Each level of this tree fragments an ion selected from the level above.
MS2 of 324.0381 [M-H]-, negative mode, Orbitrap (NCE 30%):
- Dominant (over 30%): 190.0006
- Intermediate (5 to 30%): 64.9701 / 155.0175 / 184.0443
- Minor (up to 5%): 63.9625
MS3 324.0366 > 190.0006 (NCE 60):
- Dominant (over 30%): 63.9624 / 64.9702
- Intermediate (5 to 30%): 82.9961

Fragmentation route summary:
C14H14NO4S2- -(C8H6O2)-> C6H8NO2S2-
Provide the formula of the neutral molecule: C14H15NO4S2. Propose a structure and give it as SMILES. Cc1ccc(C(=O)O)cc1S(=O)(=O)N(C)Cc1cccs1.
